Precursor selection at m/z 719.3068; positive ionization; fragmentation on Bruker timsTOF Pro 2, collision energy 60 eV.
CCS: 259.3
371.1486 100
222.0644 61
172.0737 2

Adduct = [2M+Na]+
Formula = C20H20N4O2
Smiles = O=C(Nc1ccn(Cc2ccccc2)n1)N1CCc2ccc(O)cc2C1
